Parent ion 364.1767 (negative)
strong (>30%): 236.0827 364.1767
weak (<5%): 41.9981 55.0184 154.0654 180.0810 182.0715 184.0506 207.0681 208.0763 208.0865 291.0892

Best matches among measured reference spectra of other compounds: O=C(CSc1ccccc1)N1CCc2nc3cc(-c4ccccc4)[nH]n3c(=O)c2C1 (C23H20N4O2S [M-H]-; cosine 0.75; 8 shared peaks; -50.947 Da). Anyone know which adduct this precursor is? [M-H]-. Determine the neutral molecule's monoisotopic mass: 365.1852. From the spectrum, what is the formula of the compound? C20H23N5O2. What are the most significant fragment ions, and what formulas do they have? 291.0892 C16H11N4O2-; 236.0827 C14H10N3O-; 182.0715 C11H8N3-. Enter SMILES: CCN(CC)C(=O)N1CCc2nc3cc(-c4ccccc4)[nH]n3c(=O)c2C1. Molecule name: N,N-diethyl-9-oxo-2-phenyl-1,5,6,9-tetrahydropyrazolo[1,5-a]pyrido[4,3-d]pyrimidine-7(8H)-carboxamide. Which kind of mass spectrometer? Orbitrap ID-X. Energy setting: stepped or merged NCE 20/45/60.
